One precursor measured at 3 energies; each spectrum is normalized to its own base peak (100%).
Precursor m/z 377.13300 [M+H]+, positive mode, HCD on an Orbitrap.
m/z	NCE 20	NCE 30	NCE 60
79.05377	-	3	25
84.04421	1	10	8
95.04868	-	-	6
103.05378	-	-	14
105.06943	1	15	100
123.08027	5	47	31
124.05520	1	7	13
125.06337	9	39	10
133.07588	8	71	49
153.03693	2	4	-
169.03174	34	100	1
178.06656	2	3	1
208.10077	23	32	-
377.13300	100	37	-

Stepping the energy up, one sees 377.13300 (C19H22FN2O3S+) lose its lead to 105.06943 (C8H9+).
1. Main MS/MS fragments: 169.03174 C8H9O2S+, 124.05520 C7H7FN+, 105.06943 C8H9+, 103.05378 C8H7+, 84.04421 C4H6NO+, 79.05377 C6H7+
2. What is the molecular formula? C19H21FN2O3S
3. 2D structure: Cc1ccc(S(=O)(=O)NCC2CC(=O)N(c3ccc(F)cc3)C2)cc1C
